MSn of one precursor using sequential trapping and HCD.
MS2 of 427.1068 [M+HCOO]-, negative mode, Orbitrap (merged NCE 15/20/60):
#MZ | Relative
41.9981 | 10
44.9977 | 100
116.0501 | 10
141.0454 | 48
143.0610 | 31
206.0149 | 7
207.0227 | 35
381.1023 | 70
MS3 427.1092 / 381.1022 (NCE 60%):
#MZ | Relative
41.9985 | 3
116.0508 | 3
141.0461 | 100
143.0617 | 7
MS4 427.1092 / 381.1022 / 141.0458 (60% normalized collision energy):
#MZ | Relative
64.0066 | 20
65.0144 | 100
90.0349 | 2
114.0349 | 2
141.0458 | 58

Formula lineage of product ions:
C20H19N4O5S-, minus CH2O2 gives C19H17N4O3S-, minus C10H12N2O3S gives C9H5N2-
1. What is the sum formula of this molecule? C19H18N4O3S
2. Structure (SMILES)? NC(=O)C1CCN(S(=O)(=O)c2cnn(-c3ccccc3)c2)c2ccccc21
